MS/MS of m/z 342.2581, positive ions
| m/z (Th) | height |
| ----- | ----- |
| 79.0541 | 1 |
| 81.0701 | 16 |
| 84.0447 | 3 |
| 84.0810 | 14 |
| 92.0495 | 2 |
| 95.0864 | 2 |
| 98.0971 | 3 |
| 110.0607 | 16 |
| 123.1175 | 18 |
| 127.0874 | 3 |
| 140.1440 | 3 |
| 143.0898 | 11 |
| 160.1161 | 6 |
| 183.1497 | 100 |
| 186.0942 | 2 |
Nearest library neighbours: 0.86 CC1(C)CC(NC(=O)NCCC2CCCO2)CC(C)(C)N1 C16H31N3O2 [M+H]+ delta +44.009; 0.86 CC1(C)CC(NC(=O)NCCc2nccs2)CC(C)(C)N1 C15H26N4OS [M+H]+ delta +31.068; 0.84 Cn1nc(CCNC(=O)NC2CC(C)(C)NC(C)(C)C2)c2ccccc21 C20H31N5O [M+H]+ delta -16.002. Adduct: [M+H]+. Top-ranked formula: C18H35N3OS. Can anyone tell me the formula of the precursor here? C18H36N3OS+. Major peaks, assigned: 183.1497 C10H19N2O+, 160.1161 C8H18NS+, 143.0898 C8H15S+, 140.1440 C9H18N+, 123.1175 C9H15+, 110.0607 C6H8NO+, 84.0810 C5H10N+, 81.0701 C6H9+. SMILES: N(C(=O)NC1CCCCC1SCC)C1CC(C)(C)NC(C)(C)C1. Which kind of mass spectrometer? Bruker timsTOF Pro 2. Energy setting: 40 eV. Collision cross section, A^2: 189.0.
